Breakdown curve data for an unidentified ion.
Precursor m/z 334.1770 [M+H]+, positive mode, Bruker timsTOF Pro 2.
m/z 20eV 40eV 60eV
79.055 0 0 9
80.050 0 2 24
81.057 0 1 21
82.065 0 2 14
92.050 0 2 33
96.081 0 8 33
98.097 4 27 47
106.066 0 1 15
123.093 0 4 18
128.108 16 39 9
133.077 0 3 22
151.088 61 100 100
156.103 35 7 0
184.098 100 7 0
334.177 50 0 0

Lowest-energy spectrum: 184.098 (C9H14NO3+) on top. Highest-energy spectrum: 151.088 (C8H11N2O+) on top.
Can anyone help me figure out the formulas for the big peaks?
184.098 C9H14NO3+, 156.103 C8H14NO2+, 151.088 C8H11N2O+, 133.077 C8H9N2+, 128.108 C7H14NO+, 123.093 C7H11N2+, 106.066 C7H8N+, 98.097 C6H12N+
Which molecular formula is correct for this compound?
C17H23N3O4
Best-matching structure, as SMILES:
COC1CCCCN(CC(=O)N2CCOc3ncc(C)cc32)C1=O
